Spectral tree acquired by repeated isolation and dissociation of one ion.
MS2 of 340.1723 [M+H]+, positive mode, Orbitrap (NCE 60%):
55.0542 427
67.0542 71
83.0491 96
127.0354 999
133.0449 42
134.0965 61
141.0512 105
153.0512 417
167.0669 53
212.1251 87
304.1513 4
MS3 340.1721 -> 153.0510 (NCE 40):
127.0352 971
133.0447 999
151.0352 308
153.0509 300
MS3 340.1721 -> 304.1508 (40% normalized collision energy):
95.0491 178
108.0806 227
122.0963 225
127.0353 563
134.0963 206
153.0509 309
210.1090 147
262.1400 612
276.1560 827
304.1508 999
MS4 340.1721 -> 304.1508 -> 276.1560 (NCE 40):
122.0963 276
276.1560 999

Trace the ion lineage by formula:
C18H24F2NO3+ -(C9H17NO3)-> C9H7F2+
C18H24F2NO3+ -(H4O2)-> C18H20F2NO+ -(CO)-> C17H20F2N+
formula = C18H23F2NO3
smiles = O=C(C(O)C1(O)CCC1)N1CCC(Cc2cc(F)ccc2F)CC1
